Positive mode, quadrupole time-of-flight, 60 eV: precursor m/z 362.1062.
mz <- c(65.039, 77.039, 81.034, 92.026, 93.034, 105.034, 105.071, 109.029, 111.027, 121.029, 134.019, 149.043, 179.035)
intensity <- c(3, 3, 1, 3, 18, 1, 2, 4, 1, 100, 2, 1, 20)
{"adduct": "[M+H]+", "formula": "C18H19NO5S", "smiles": "CC1(CNC(=O)c2ccc(OCC(=O)O)cc2)OCCc2sccc21", "name": "2-{4-[({4-methyl-4H,6H,7H-thieno[3,2-c]pyran-4-yl}methyl)carbamoyl]phenoxy}acetic acid"}
